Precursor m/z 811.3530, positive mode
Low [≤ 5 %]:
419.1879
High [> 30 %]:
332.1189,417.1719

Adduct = [2M+Na]+
Formula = C19H24F2N4O3
Rdbe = 9
Instrument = Bruker timsTOF Pro 2
Collision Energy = 60 eV
Ccs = 269.2
